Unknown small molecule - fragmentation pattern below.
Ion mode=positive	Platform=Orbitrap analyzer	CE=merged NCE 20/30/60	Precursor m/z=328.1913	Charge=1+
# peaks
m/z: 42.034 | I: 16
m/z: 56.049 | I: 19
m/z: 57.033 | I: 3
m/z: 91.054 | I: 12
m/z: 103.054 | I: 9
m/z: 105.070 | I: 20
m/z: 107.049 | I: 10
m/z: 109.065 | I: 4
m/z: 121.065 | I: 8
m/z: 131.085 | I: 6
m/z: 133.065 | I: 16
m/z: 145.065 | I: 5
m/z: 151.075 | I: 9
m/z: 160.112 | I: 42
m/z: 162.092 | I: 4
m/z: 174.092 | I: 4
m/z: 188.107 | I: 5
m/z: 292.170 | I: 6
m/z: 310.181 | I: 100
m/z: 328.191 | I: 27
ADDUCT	[M+H]+
FORMULA	C20H25NO3
NAME	Traxoprodil
SMILES	CC(C(O)c1ccc(O)cc1)N1CCC(O)(c2ccccc2)CC1
